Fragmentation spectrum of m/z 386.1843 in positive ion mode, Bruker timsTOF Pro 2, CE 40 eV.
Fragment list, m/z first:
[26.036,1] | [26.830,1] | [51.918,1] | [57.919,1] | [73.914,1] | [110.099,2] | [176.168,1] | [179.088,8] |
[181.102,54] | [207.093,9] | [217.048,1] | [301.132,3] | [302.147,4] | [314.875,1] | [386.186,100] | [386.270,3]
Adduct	[M+Na]+
Formula	C22H25N3O2
Groups	amide; benzene ring
Smiles	c1cc(C(C)NC(=O)CCc2nnc(C(C)C)o2)ccc1-c1ccccc1
